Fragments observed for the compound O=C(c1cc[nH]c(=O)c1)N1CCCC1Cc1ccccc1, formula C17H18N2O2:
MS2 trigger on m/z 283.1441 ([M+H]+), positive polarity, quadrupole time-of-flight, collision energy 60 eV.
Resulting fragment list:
70.0661:29
77.0267:20
78.0344:15
91.0549:37
94.0294:24
95.0373:100
115.0547:10
122.0241:13
CCS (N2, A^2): 164.7
